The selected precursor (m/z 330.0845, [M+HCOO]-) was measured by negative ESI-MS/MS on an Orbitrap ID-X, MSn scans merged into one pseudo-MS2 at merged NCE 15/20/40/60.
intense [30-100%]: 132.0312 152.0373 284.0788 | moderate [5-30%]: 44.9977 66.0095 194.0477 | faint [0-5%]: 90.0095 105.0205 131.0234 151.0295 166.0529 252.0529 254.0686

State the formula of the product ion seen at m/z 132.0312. C5H2N5-. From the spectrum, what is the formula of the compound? C10H12FN5O4. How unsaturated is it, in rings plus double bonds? 7. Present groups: alcohol; imidazole; pyrimidine; aryl fluoride. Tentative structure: OC1C(CO)OC(n2cnc3c(N)nc(F)nc32)C1O. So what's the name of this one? Fludarabine.
